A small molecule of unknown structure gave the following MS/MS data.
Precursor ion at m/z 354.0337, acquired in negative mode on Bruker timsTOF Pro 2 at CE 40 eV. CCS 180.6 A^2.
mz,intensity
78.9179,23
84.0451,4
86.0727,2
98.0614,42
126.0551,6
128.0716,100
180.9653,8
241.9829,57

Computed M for [M-H]-: 354.0337 + 1.0073 = 355.0410
Elemental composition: C15H18BrNO4, -2.7 ppm, RDBE 7.
Fragment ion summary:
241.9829 C9H9BrNO2-, loss of C6H8O2
180.9653 C8H6Br-, loss of C7H11NO4
128.0716 C6H10NO2-, loss of C9H7BrO2
126.0551 C6H8NO2-, loss of C9H9BrO2
98.0614 C5H8NO-, loss of C10H9BrO3
84.0451 C4H6NO-, loss of C11H11BrO3
78.9179 Br-, loss of C15H17NO4; bromide
Substructures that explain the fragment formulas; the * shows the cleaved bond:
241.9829 *NC(CC(=O)O)c1ccc(Br)cc1
180.9653 *CC(*)c1ccc(Br)cc1
128.0716 *NC(=O)CC1CCOC1
126.0551 *NC(=O)CC1CCOC1
Structure: O=C(O)CC(NC(=O)CC1CCOC1)c1ccc(Br)cc1 (C15H18BrNO4).
